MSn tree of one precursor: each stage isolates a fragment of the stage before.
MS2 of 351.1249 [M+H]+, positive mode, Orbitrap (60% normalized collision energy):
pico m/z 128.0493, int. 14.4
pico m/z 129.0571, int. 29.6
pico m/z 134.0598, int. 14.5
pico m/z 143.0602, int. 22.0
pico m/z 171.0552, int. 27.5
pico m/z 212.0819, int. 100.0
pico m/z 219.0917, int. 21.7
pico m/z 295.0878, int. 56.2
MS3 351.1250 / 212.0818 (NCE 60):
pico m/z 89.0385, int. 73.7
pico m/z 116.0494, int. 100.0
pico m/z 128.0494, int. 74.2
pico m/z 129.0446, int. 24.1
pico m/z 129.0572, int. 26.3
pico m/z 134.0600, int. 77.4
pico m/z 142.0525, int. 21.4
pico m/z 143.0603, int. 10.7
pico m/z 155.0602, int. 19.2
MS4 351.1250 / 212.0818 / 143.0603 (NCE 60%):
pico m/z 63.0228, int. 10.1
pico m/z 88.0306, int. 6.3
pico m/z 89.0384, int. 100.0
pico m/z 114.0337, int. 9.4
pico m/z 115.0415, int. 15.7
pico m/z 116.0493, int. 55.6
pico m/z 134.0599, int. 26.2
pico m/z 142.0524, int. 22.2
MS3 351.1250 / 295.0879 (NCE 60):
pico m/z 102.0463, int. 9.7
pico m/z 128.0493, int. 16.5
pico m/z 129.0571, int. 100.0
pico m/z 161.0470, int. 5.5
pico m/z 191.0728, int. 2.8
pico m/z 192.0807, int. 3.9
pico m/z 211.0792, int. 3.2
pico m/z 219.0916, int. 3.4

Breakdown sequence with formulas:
C19H16FN4O2+, minus C7H6FNO gives C12H10N3O+, minus C3H3NO gives C9H7N2+
C19H16FN4O2+, minus C2H4N2 gives C17H12FN2O2+
Q: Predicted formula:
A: C19H15FN4O2
Q: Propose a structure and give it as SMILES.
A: Cc1nnc(-c2ccc3ccn(CC(=O)Nc4ccccc4F)c3c2)o1
